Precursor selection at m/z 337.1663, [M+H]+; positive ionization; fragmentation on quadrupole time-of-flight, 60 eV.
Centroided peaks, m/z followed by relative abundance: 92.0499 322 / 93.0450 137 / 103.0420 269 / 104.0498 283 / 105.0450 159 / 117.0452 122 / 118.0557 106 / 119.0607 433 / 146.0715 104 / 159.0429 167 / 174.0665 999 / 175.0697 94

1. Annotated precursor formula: C19H21N4O2+
2. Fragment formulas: 174.0665 C9H8N3O+, 159.0429 C10H7O2+, 104.0498 C7H6N+, 103.0420 C7H5N+, 93.0450 C5H5N2+
3. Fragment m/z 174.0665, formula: C9H8N3O+
4. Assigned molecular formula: C19H20N4O2
5. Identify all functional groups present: amide, benzene ring, pyrrolidine, pyrazole
6. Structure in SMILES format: Cn1ncc(C(=O)N2CCC(Oc3ccccc3)C2)c1-n1cccc1
